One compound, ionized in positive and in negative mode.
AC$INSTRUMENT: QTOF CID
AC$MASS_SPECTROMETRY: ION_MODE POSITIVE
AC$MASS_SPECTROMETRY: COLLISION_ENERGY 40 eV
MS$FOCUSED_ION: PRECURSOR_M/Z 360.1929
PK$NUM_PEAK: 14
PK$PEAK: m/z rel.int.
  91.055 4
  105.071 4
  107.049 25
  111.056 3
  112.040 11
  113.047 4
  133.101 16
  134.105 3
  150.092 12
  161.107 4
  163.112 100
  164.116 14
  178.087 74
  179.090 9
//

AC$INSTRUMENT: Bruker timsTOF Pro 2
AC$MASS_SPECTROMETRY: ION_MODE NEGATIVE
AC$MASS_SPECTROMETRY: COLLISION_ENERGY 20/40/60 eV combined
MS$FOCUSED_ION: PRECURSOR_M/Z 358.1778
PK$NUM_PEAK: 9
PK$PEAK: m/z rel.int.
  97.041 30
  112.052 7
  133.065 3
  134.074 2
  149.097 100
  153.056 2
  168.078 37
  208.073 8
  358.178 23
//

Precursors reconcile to 359.1856 from 360.1929 as [M+H]+; 359.1851 from 358.1778 as [M-H]-.
{"formula": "C19H25N3O4", "fragments": "from the [M+H]+ precursor, 178.087 C10H12NO2+; 163.112 C11H15O+; 150.092 C9H12NO+; 133.101 C10H13+; 107.049 C7H7O+", "smiles": "Cc1cc(NC(=O)CN(C)C(=O)COc2ccc(C(C)(C)C)cc2)no1", "name": "2-(4-tert-butylphenoxy)-N-methyl-N-{[(5-methyl-1,2-oxazol-3-yl)carbamoyl]methyl}acetamide"}
